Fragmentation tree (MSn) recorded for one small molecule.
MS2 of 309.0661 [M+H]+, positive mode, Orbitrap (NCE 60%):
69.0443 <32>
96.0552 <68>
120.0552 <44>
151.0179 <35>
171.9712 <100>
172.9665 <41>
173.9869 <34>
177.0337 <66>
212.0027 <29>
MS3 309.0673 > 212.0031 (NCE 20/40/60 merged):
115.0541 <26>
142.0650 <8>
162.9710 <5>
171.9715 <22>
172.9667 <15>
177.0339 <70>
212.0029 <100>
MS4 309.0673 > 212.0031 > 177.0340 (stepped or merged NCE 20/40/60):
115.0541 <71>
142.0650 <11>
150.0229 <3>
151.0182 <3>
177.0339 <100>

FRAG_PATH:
C14H15Cl2N4+ -(C4H7N3)-> C10H8Cl2N+ -(Cl)-> C10H8ClN+
- Determine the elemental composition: C14H14Cl2N4
- Any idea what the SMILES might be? Clc1ccc(N2CCC(Nc3cnccn3)C2)cc1Cl
